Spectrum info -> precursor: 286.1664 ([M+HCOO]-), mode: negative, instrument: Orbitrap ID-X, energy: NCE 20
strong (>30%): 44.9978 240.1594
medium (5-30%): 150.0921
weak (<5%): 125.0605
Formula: C13H23NO3
Fragments: 240.1594 C13H22NO3-; 150.0921 C9H12NO-
Neutral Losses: CH2O2 (formic acid from the adduct) to 240.1594
Class: Fatty Acyls / Fatty amides
Smiles: O=C(NC(CO)C(C)(O)CC)C(C)=CC=CC
